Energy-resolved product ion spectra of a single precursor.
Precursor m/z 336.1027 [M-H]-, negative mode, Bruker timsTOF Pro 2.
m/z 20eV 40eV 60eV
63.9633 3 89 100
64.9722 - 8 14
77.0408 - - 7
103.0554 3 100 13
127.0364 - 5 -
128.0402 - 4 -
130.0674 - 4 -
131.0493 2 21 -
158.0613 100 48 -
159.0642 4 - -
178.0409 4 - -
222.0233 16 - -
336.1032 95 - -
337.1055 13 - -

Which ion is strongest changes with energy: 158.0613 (C10H8NO-) at the low end, 63.9633 (O2S-) at the high end.
{"fragments": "222.0233 C10H8NO3S-; 158.0613 C10H8NO-; 64.9722 HO2S-; 63.9633 O2S-", "formula": "C15H19N3O4S", "smiles": "CC(NS(=O)(=O)Cc1cc(-c2ccccc2)no1)C(=O)N(C)C", "name": "N,N-dimethyl-2-[(3-phenyl-1,2-oxazol-5-yl)methanesulfonamido]propanamide"}
